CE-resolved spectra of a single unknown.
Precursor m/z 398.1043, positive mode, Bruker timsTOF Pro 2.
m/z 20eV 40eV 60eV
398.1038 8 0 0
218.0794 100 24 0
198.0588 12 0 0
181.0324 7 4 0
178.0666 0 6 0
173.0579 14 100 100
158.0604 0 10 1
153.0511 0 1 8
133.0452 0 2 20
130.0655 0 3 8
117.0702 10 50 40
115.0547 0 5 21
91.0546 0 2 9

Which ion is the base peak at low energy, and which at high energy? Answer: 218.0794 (C10H11F3NO+) and 173.0579 (C9H8F3+), respectively.
Adduct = [M+H]+
Fragments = 218.0794 C10H11F3NO+, 198.0588 C9H12NO2S+, 173.0579 C9H8F3+, 158.0604 C10H8NO+, 133.0452 C9H6F+, 117.0702 C9H9+, 115.0547 C9H7+
Formula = C19H18F3NO3S
Smiles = O=C(Cc1cccc(CC(F)(F)F)c1)NC1CS(=O)(=O)Cc2ccccc21
